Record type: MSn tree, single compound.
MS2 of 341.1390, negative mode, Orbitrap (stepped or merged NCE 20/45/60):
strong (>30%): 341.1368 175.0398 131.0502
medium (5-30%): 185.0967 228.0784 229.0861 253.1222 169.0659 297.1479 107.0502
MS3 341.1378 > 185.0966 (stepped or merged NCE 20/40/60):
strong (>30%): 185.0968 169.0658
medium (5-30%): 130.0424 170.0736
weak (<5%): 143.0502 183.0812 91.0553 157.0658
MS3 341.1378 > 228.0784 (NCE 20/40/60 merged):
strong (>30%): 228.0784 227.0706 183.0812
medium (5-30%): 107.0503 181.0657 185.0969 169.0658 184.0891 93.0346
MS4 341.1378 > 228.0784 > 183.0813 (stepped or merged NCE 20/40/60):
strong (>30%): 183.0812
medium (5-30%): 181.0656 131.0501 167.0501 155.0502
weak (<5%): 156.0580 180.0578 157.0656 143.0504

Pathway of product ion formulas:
C20H21O5- -(C7H8O4)-> C13H13O-
C20H21O5- -(C6H9O2)-> C14H12O3- -(CHO2)-> C13H11O-
adduct	[M-H]-
formula	C20H22O5
smiles	C=CC(C)(CC1CC(C)C(=O)O1)c1c(O)c2c(C)cccc2oc1=O
